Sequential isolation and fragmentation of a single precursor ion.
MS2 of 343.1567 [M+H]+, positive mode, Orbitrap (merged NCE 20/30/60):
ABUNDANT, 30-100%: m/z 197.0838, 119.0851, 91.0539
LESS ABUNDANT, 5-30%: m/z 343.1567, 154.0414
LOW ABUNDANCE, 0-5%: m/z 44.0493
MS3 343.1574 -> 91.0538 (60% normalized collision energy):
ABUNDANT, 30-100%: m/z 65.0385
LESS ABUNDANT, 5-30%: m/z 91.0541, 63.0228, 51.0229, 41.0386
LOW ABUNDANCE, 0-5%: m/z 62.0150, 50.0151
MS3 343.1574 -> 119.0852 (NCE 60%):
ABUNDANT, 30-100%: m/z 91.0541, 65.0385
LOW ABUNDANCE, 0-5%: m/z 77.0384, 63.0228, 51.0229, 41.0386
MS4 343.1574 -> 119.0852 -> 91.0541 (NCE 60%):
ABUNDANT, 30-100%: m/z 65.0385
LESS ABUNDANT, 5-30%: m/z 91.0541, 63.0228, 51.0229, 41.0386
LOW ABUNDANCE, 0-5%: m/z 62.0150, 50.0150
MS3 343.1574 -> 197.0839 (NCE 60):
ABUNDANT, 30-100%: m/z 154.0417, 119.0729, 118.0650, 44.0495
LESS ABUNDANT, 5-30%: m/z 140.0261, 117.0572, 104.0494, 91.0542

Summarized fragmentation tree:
C20H24ClN2O+ -(C13H17ClN2O)-> C7H7+
C20H24ClN2O+ -(C11H13ClN2O)-> C9H11+ -(C2H4)-> C7H7+
C20H24ClN2O+ -(C10H10O)-> C10H14ClN2+
Elemental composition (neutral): C20H23ClN2O. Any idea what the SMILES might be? CCC(C(=O)N1CCN(c2cccc(Cl)c2)CC1)c1ccccc1.
